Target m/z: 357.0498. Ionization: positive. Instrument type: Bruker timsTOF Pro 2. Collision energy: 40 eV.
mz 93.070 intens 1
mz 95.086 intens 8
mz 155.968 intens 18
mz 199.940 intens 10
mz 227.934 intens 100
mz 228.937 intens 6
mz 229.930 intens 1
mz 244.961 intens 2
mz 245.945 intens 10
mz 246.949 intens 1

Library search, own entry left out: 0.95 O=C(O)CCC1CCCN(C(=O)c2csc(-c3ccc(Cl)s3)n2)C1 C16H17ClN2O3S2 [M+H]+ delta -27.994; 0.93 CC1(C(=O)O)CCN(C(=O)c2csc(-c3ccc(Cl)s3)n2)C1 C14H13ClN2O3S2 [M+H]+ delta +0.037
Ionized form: [M+H]+
Formulas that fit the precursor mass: C8H8F4N8O2S (-0.5 ppm), C14H9N6O4P (+0.7 ppm), C15H17ClN2O2S2 (+1.5 ppm), C23H7F3O (-6.7 ppm), C18H13FN2OS2 (-7.9 ppm); 163 CHNOPSFCl formulas within 10 ppm
What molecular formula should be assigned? C15H17ClN2O2S2
Structure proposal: O=C(NC1CCC(CO)CC1)c1csc(-c2ccc(Cl)s2)n1
